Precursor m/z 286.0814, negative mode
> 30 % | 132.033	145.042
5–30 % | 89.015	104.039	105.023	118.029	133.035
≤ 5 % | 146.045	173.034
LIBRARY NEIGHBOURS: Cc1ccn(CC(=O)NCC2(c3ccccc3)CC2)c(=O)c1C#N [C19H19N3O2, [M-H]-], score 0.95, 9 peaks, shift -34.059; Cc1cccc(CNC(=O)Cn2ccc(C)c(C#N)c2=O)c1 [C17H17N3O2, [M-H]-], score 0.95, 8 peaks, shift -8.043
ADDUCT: [M-H]-
FORMULA: C12H12F3N3O2
FRAGMENTS: 132.033 C7H4N2O-, 118.029 C7H4NO-, 89.015 C5HN2-
SMILES: Cc1ccn(CC(=O)N(C)CC(F)(F)F)c(=O)c1C#N
INSTRUMENT: Bruker timsTOF Pro 2
COLLISION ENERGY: 40 eV
CCS: 158.1
